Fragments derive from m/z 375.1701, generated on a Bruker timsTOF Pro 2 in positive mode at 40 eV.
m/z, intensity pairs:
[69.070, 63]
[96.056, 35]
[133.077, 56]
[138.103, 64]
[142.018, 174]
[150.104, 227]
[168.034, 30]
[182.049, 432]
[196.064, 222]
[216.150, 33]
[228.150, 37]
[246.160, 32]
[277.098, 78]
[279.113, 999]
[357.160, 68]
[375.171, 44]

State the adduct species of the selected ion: [M+H]+
The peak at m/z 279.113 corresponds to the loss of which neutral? C6H8O
Which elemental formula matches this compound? C18H23ClN6O
How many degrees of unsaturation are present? 10
Functional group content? amide, aniline nitrogen, piperidine, pyrazole, pyrimidine, aryl chloride
2D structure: [nH]1cc(NC(=O)C2CCCC2)c(C2CCCN(c3ncc(Cl)cn3)C2)n1
Annotated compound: N-{3-[1-(5-chloropyrimidin-2-yl)piperidin-3-yl]-1H-pyrazol-4-yl}cyclopentanecarboxamide
